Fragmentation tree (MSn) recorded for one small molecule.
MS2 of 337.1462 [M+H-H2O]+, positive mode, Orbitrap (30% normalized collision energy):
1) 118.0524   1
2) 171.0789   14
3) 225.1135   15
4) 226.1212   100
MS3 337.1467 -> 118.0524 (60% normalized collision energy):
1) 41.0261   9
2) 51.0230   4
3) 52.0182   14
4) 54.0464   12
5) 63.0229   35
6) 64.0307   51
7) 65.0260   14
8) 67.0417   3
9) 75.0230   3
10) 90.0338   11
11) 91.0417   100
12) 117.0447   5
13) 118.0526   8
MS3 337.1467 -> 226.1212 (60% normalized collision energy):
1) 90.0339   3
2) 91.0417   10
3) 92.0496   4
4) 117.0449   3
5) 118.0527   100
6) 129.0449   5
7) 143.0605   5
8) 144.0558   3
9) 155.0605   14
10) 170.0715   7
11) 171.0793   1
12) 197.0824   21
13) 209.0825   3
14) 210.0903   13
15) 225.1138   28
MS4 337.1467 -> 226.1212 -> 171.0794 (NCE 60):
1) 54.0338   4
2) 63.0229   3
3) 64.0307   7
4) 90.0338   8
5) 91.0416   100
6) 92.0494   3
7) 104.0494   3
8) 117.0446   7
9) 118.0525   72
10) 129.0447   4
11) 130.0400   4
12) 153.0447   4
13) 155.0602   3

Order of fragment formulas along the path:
C19H18FN4O+ -(C6H4FO)-> C13H14N4+ -(C3H5N)-> C10H9N3+
Give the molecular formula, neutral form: C19H19FN4O2. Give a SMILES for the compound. CCc1nc(-c2ccccc2NC(=O)C(C)Oc2ccccc2F)n[nH]1.
